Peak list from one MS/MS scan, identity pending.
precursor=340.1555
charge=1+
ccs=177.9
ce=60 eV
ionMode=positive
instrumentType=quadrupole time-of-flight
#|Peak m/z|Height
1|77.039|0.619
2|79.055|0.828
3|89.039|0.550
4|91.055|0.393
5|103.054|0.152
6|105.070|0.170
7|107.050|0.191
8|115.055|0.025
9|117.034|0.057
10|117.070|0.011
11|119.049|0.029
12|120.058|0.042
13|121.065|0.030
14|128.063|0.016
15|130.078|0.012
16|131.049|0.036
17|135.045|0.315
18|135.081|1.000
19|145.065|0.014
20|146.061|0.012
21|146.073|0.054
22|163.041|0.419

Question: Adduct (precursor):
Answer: [M+H]+
Question: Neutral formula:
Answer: C20H21NO4
Question: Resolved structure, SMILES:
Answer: COc1ccc2c(c1)N(C(=O)c1cccc(CC(=O)O)c1)CCCC2
